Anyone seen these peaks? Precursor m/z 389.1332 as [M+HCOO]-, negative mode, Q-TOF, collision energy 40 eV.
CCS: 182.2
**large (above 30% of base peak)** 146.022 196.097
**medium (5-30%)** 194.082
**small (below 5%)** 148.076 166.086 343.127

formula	C16H19F3N2O3
smiles	O=C(NCC12CCCC(CO)(CO1)C2)c1cccnc1C(F)(F)F
name	N-{[1-(hydroxymethyl)-6-oxabicyclo[3.2.1]octan-5-yl]methyl}-2-(trifluoromethyl)pyridine-3-carboxamide
